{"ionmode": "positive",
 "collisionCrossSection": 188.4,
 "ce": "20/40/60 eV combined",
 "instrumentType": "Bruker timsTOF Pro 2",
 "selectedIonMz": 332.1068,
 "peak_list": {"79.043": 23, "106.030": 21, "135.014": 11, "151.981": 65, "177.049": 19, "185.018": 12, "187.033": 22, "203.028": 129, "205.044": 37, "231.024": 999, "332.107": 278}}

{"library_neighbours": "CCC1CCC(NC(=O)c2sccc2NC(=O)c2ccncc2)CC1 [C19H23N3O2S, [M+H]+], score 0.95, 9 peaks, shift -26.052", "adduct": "[M+H]+", "candidate_formulas": "C16H17N3O3S (+1.4 ppm), C13H15F6NO2 (-3.5 ppm), C13H15F2N3O5 (+4.7 ppm); 66 CHNOPSFCl formulas within 10 ppm", "formula": "C16H17N3O3S", "fragments": "231.024 C11H7N2O2S+; 205.044 C10H9N2OS+; 203.028 C10H7N2OS+; 151.981 C6H2NO2S+", "name": "N-{2-[(oxan-3-yl)carbamoyl]thiophen-3-yl}pyridine-4-carboxamide", "smiles": "O=C(Nc1ccsc1C(=O)NC1CCCOC1)c1ccncc1"}
